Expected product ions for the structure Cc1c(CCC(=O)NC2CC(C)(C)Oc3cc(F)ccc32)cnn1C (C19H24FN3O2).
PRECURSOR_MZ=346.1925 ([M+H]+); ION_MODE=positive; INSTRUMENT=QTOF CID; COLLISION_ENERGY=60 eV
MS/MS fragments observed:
{"ions": [[109.0457,38,"C7H6F+"],[109.0768,100],[123.0610,15,"C8H8F+"],[125.0403,62,"C7H6FO+"],[140.0517,19,"C7H7FNO+"],[151.0559,16,"C9H8FO+"],[164.0640,15],[179.0874,13,"C11H12FO+"]]}
Ion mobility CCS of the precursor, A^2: 181.4
